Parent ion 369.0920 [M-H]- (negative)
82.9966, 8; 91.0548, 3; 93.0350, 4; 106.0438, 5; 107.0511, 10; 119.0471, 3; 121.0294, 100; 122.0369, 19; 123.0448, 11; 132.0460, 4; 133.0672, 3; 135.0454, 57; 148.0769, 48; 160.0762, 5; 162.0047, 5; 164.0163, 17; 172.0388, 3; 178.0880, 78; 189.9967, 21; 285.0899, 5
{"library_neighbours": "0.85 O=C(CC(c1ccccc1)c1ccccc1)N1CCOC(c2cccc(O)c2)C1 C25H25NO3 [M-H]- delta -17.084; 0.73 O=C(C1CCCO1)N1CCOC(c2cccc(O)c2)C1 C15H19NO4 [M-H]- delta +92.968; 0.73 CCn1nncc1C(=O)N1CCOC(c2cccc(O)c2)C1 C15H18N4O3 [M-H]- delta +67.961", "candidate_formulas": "C9H14ClF3N10O (0.0 ppm), C13H17F3N2O7 (+1.3 ppm), C19H18N2O4S (+1.5 ppm), C13H19N6O3PS (+4.3 ppm); 139 CHNOPSFCl formulas within 10 ppm", "formula": "C19H18N2O4S", "fragments": "189.9967 C9H4NO2S-; 178.0880 C10H12NO2-; 164.0163 C8H6NOS-; 148.0769 C9H10NO-; 135.0454 C8H7O2-; 123.0448 C7H7O2-; 122.0369 C7H6O2-; 121.0294 C7H5O2-", "smiles": "O=C(Cc1coc(-c2cccs2)n1)N1CCOC(c2cccc(O)c2)C1", "instrument": "Bruker timsTOF Pro 2", "collision_energy": "40 eV", "ccs": "186.0"}
